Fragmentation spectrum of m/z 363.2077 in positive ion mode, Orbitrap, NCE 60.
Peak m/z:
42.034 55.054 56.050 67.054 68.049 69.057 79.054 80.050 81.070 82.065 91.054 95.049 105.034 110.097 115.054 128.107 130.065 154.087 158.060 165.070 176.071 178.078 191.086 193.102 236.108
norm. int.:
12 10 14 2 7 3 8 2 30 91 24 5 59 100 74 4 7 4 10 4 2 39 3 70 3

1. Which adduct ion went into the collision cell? [M+H]+
2. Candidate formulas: C15H28ClFN6O (+2.0 ppm), C22H31ClO2 (-2.3 ppm), C23H26N2O2 (+2.7 ppm); 23 CHNOPSFCl formulas within 5 ppm
3. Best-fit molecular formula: C23H26N2O2
4. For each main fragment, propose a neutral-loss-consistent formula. 115.054 C9H7+; 110.097 C7H12N+; 82.065 C5H8N+
5. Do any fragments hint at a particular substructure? 91.054 = benzyl/tropylium
6. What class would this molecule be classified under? 1-phenyltetrahydroisoquinolines
7. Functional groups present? tertiary amine, carbamate, benzene ring, piperidine
8. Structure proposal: O=C(OC1CN2CCC1CC2)N1CCc2ccccc2C1c1ccccc1
9. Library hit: Solifenacin
